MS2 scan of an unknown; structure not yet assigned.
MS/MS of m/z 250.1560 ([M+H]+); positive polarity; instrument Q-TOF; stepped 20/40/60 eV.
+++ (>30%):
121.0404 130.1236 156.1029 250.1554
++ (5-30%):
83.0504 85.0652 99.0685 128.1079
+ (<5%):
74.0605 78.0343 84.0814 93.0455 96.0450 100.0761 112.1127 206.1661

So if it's [M+H]+, the molecule itself is 250.1560 - 1.0073 = 249.1487 Da.
Of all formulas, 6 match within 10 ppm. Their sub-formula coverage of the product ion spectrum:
C10H20FN3O3 -0.6 ppm, 57%
C11H24NO3P -2.6 ppm, 57%
C12H24ClNO2 -3.3 ppm, 41%
C13H19N3O2 +4.0 ppm, 97%
C10H23N3O2S -9.5 ppm, 57%
C13H19N3O2 was retained as the molecular formula: +4.0 ppm, RDBE 6, best fragment agreement.
Taking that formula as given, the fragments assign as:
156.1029 C8H14NO2+, loss of C5H6N2
130.1236 C7H16NO+, loss of C6H4N2O
128.1079 C7H14NO+, loss of C6H6N2O
121.0404 C6H5N2O+, loss of C7H15NO
99.0685 C5H9NO+, loss of C8H11N2O
85.0652 C5H9O+, loss of C8H11N3O
83.0504 C5H7O+, loss of C8H13N3O
Proposed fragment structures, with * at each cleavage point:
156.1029 *C(=O)N(CC)CC1CCCO1
130.1236 *N(CC)CC1CCCO1
128.1079 *N(CC)CC1CCCO1
121.0404 *C(=O)Nc1ccncc1
Pretty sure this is CCN(CC1CCCO1)C(=O)Nc1ccncc1 - formula checks out as C13H19N3O2.
